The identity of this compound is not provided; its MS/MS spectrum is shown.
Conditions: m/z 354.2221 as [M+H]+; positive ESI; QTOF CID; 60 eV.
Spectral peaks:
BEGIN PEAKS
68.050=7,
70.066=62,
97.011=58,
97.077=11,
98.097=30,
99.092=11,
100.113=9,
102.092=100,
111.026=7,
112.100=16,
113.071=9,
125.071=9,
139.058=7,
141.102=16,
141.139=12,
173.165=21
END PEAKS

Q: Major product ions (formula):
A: 102.092 C5H12NO+; 98.097 C6H12N+; 70.066 C4H8N+
Q: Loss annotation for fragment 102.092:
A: C13H20N2OS
Q: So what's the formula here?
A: C18H31N3O2S
Q: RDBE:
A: 5
Q: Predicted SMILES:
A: CCC1CN(C(=O)NCC(C)(C)c2cccs2)CCN1CCOC
